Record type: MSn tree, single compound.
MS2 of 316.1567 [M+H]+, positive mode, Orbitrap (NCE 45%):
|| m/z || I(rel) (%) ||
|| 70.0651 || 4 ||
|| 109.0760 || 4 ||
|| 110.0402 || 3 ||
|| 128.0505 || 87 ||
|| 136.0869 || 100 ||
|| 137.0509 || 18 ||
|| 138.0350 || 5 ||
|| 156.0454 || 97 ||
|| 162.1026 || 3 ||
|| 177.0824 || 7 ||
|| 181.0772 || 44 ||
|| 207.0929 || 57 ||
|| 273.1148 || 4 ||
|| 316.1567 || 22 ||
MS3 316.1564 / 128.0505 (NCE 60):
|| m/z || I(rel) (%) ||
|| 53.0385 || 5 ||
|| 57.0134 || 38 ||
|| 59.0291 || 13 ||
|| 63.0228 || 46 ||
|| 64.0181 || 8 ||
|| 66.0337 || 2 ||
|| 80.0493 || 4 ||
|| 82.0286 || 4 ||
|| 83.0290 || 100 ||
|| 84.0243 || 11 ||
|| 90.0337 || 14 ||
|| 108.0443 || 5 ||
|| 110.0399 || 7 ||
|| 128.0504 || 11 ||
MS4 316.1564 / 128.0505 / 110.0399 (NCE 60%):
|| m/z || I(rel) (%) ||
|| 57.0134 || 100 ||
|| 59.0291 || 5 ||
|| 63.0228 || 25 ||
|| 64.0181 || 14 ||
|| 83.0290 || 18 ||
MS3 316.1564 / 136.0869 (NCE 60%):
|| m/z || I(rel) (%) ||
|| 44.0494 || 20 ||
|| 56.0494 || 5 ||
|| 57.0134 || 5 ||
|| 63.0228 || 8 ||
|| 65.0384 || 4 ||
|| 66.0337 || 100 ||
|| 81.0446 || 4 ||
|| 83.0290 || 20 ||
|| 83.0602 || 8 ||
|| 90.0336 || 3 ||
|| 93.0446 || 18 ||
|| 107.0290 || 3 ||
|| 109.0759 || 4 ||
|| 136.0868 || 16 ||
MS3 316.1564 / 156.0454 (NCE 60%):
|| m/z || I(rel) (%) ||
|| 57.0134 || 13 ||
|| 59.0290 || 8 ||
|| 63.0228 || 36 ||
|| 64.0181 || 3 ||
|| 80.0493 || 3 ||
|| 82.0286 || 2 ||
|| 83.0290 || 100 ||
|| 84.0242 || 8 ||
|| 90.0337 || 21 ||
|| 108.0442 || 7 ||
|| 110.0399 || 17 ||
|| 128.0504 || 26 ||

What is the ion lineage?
C16H19FN5O+, minus C9H9FN2O gives C7H10N3+
C16H19FN5O+, minus C6H13FN4 gives C10H6NO+
Formula: C16H18FN5O
Structural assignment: Cc1cnc(C(=O)N2CCN(c3ncncc3C)CC2)c(F)c1
